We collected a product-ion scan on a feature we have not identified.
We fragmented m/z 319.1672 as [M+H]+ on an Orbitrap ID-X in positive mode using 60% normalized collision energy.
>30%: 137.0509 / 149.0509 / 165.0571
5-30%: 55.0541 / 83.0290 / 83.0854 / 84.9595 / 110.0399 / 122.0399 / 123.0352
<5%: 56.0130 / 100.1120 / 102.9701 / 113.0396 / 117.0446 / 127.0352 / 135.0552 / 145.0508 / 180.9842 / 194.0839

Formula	C15H19FN6O
Smiles	O=C(NCc1nnnn1-c1ccc(F)cc1)NC1CCCCC1
